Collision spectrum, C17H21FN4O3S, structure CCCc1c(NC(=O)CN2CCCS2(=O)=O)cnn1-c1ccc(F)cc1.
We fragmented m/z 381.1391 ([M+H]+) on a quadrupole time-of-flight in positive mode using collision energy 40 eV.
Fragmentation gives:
**intense [30-100%]** 134.028 [C4H8NO2S+]
**moderate [5-30%]** 232.125 [C13H15FN3+]; 246.105 [C13H13FN3O+]; 289.147
**faint [0-5%]** 70.066 [C4H8N+]; 203.100 [C12H12FN2+]; 220.126 [C12H15FN3+]; 248.120 [C13H15FN3O+]; 260.121; 381.140 [C17H22FN4O3S+]
Collision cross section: 188.4
